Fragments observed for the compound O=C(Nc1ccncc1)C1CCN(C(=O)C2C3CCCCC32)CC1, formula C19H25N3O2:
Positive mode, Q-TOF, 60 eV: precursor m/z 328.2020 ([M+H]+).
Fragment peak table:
above 30% of base peak: m/z 95.061
5-30%: m/z 112.076,96.045,79.055,78.034
below 5%: m/z 123.081,94.066,93.070,84.081,81.034,77.039
